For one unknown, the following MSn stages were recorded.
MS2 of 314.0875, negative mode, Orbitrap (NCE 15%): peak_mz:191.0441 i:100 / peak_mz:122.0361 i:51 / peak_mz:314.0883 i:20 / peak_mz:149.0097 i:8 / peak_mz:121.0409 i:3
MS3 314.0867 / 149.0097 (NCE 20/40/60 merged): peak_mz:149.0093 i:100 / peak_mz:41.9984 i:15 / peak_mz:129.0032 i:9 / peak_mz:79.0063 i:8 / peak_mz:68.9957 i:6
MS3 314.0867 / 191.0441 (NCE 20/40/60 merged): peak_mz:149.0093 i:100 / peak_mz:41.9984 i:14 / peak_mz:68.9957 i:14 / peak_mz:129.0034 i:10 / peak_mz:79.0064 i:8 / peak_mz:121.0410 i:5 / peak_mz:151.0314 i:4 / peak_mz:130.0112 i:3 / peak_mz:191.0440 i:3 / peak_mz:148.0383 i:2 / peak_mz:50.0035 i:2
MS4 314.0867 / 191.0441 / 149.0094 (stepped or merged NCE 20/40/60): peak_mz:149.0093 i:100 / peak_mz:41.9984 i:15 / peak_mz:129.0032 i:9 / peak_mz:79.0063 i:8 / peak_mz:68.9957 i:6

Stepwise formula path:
C12H11F3N5O2-, minus C5H5N3O gives C7H6F3N2O-, minus C2H4N gives C5H2F3NO-
ADDUCT	[M-H]-
FORMULA	C12H12F3N5O2
SMILES	Cc1cc(NC(=O)C(C)n2nc(C(F)(F)F)ccc2=O)n[nH]1
